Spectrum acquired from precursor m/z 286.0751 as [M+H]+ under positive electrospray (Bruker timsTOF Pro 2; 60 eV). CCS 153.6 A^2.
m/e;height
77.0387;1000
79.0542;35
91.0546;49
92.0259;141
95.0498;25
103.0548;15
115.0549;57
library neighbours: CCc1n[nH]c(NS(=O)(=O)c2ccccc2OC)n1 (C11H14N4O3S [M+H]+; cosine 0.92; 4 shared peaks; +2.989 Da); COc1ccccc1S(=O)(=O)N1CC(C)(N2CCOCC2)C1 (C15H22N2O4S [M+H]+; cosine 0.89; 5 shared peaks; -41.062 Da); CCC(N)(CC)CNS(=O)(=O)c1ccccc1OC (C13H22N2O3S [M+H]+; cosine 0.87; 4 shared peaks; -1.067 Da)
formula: C12H15NO5S
smiles: C=CCN(CC(=O)O)S(=O)(=O)c1ccccc1OC
name: 2-[N-(prop-2-en-1-yl)-2-methoxybenzenesulfonamido]acetic acid
